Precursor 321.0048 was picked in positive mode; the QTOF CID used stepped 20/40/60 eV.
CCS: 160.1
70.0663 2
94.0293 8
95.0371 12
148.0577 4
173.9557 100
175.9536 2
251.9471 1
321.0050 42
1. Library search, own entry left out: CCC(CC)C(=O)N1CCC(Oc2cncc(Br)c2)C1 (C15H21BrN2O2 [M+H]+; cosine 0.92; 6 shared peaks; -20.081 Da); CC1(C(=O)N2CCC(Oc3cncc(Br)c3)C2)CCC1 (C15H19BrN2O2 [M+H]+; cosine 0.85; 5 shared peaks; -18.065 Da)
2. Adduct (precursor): [M+H]+
3. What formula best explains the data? C11H11BrF2N2O2
4. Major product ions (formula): 148.0577 C6H8F2NO+; 95.0371 C5H5NO+
5. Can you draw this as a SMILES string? c1ncc(Br)cc1OC1CCN(C(=O)C(F)F)C1
